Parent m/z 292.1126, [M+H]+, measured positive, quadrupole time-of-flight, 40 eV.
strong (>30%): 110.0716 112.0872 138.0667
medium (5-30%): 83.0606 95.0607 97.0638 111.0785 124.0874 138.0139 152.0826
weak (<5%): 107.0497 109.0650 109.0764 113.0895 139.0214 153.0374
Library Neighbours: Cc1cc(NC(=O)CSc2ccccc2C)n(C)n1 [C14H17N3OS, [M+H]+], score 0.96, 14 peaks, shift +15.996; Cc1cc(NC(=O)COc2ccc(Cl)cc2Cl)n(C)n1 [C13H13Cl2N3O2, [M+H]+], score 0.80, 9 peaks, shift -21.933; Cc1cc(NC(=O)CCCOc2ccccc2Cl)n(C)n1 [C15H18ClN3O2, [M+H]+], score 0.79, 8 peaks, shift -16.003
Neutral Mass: 291.1041
Candidate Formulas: C19H14FNO (-2.1 ppm), C14H14F5N (+2.3 ppm), C14H17N3O2S (+4.0 ppm), C11H18F5NS (-9.2 ppm), C13H16F3NO3 (-10.0 ppm); 39 CHNOPSFCl formulas within 10 ppm
Formula: C14H17N3O2S
Groups: amide, methoxy, thioether, benzene ring, pyrazole
Smiles: COc1ccc(SCC(=O)Nc2cc(C)nn2C)cc1
